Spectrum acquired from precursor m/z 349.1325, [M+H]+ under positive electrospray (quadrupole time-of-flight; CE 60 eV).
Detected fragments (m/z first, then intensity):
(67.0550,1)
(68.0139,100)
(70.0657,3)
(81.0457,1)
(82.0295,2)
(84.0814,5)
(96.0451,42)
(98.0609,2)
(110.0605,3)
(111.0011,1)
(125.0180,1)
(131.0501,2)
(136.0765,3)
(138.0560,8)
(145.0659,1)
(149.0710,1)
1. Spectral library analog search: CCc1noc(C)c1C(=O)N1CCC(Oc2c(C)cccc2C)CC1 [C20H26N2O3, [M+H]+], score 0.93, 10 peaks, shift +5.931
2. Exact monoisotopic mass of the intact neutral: 348.1241
3. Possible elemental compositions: C18H21ClN2O3 (+3.3 ppm), C11H23F3N4OS2 (-3.8 ppm), C11H26ClFN4OS2 (+9.1 ppm); 90 CHNOPSFCl formulas within 10 ppm
4. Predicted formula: C18H21ClN2O3
5. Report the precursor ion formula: C18H22ClN2O3+
6. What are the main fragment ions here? 138.0560 C7H8NO2+; 110.0605 C6H8NO+; 96.0451 C5H6NO+; 84.0814 C5H10N+; 70.0657 C4H8N+; 68.0139 C3H2NO+
7. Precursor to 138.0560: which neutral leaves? C11H14ClNO
8. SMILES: CCc1noc(C)c1C(=O)N1CCC(Oc2ccccc2Cl)CC1
9. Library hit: 4-(2-chlorophenoxy)-1-(3-ethyl-5-methyl-1,2-oxazole-4-carbonyl)piperidine
